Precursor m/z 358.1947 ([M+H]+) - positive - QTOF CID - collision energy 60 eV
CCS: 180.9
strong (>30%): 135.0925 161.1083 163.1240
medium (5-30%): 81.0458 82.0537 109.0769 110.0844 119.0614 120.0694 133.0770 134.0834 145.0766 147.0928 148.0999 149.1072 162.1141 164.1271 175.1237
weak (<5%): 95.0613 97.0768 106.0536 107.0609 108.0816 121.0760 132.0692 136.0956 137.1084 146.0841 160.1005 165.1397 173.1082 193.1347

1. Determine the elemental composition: C17H25F2N3O3
2. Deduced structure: CCn1ccnc1C(NC(=O)C(F)(F)C1(O)CCC1)C1CCOCC1
